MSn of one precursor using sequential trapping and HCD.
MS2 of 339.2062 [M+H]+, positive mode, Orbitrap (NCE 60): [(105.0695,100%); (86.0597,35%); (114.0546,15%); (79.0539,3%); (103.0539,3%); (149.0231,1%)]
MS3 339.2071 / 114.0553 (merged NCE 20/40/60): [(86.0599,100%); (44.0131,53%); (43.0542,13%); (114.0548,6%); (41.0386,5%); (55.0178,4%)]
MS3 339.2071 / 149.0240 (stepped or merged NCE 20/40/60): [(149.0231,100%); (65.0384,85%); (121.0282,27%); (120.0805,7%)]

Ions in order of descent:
C21H27N2O2+, minus C16H19N gives C5H8NO2+
Q: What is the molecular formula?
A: C21H26N2O2
Q: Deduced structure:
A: CC(NC(=O)CCCC(=O)NC(C)c1ccccc1)c1ccccc1
Q: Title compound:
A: N,N'-bis(1-phenylethyl)pentanediamide
